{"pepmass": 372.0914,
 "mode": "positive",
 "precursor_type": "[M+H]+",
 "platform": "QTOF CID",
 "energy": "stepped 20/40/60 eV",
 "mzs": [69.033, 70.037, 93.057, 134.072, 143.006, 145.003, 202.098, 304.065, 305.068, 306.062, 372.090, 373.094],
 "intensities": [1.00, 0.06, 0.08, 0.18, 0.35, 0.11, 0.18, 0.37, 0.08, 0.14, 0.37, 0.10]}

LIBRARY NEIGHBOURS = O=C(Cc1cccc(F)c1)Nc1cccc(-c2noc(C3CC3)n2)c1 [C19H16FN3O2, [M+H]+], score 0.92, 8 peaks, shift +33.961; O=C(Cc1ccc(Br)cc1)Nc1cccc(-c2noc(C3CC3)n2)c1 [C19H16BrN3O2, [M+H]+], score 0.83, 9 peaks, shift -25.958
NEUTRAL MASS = 371.0837
FORMULA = C19H15ClFN3O2
PRECURSOR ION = C19H16ClFN3O2+
FRAGMENTS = 304.065 C15H12ClFN3O+; 202.098 C11H12N3O+; 143.006 C7H5ClF+; 134.072 C7H8N3+; 93.057 C6H7N+
SMILES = O=C(Cc1c(F)cccc1Cl)Nc1cccc(-c2noc(C3CC3)n2)c1
